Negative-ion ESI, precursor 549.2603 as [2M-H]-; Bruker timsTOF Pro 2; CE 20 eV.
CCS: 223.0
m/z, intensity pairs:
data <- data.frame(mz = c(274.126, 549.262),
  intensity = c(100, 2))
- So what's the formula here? C13H19F2NO3
- Exercise: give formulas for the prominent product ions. 274.126 C13H18F2NO3-
